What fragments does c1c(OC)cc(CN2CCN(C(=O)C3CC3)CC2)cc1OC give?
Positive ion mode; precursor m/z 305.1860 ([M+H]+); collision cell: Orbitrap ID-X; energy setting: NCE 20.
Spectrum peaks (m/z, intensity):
85.076	2	C4H9N2+
151.075	100	C9H11O2+
153.102	9	C8H13N2O+
237.160	6	C13H21N2O2+
262.144	4	C15H20NO3+
305.186	88	C17H25N2O3+
